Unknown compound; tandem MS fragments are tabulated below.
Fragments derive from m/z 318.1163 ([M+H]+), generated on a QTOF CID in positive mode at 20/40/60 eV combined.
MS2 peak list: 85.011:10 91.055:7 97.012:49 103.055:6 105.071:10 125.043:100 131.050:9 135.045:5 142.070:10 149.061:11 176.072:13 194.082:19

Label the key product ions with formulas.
194.082 C10H12NO3+; 176.072 C10H10NO2+; 149.061 C9H9O2+; 142.070 C7H12NS+; 125.043 C7H9S+; 105.071 C8H9+; 97.012 C5H5S+; 85.011 C4H5S+
The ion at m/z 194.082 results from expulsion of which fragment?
C7H8S
Formula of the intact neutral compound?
C17H19NO3S
Q: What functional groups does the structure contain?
carboxylic acid; amide; benzene ring; thiophene
Annotation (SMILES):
CC(CNC(=O)CCc1ccc(C(=O)O)cc1)c1cccs1
